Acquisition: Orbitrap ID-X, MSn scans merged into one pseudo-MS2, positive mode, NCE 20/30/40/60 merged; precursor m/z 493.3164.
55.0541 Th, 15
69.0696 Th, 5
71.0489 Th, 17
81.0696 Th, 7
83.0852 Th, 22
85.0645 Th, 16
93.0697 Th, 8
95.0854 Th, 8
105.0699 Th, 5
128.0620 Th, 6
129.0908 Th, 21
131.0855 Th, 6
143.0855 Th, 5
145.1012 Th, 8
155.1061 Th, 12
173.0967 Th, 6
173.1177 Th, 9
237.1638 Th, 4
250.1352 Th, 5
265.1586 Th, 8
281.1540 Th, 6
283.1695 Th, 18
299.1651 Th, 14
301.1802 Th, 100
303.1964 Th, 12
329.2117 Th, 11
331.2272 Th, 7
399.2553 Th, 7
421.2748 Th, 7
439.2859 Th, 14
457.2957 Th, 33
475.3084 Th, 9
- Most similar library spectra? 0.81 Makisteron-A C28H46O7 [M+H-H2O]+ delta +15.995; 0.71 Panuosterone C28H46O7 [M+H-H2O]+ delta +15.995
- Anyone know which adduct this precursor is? [M+H-H2O]+
- Formula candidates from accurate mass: C28H46O8 (+0.8 ppm), C27H44F2N4OS (-1.4 ppm), C29H45ClF2N2O (+1.6 ppm), C16H41F3N10O5 (-3.3 ppm); 58 CHNOPSFCl formulas within 5 ppm
- What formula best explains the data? C28H46O8
- Identify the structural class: Lipids and lipid-like molecules > Steroids and steroid derivatives > Bile acids, alcohols and derivatives
- Biosynthetic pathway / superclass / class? Terpenoids; Steroids
- Annotation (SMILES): CC(CC(O)C(C)(O)C1CCC2(O)C3=CC(=O)C4CC(O)C(O)CC4(C)C3CCC12C)C(C)(O)CO
- Which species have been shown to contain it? Chenopodium quinoa
